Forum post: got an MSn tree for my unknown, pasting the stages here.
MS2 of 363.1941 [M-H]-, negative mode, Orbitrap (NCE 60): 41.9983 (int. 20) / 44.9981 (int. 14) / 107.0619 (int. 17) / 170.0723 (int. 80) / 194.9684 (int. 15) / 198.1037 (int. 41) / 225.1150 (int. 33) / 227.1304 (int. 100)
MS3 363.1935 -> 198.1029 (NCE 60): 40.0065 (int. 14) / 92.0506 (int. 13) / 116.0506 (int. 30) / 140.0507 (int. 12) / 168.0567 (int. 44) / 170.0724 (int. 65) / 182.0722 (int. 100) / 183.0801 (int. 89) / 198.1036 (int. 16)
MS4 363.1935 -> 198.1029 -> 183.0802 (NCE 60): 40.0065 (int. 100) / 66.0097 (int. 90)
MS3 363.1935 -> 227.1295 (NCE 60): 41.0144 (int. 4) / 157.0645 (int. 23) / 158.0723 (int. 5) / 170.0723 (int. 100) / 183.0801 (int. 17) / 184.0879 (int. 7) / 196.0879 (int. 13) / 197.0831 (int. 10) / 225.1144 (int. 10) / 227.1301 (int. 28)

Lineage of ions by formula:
C20H23N6O- -(C8H11N3O)-> C12H12N3- -(CH3)-> C11H9N3-
C20H23N6O- -(C7H8N2O)-> C13H15N4-
Formula: C20H24N6O
Smiles: CC(C)(C(=O)N1CCC(c2nc(-c3ccccc3)n[nH]2)CC1)c1cnc[nH]1
